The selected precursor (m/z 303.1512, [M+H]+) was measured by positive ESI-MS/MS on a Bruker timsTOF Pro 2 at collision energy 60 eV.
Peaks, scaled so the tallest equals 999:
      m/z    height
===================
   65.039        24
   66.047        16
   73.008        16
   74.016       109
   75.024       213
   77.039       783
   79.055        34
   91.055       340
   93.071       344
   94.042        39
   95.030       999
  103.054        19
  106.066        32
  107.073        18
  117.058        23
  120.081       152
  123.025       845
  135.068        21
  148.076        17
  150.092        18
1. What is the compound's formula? C17H19FN2O2
2. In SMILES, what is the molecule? COc1c(C)cnc(CN(C)C(=O)c2ccccc2F)c1C
